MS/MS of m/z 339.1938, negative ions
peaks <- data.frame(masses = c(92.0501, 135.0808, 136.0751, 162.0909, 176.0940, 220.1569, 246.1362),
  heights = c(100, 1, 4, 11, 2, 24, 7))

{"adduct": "[M-H]-", "neutral_mass": "340.2012", "formula": "C18H24N6O", "rdbe": "10", "smiles": "Cc1nc(N2CCN(C)CC2)nc(C)c1NC(=O)Nc1ccccc1", "instrument": "Orbitrap ID-X", "collision_energy": "60% (normalized)"}
